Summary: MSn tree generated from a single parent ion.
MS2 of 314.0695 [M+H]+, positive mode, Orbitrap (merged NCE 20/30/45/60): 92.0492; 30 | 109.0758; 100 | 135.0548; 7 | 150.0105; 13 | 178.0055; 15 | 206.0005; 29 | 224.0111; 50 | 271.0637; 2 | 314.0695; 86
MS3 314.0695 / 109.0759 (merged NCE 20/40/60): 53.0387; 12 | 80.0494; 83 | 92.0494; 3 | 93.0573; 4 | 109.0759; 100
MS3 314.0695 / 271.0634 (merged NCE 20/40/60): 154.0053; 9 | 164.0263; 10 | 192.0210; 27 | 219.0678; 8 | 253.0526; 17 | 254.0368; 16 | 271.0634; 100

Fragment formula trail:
C16H13ClN3O2+, minus C10H4ClNO2 gives C6H9N2+
C16H13ClN3O2+, minus CHNO gives C15H12ClN2O+
FORMULA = C16H12ClN3O2
SMILES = O=C(NCc1cccnc1)c1c[nH]c2ccc(Cl)cc2c1=O
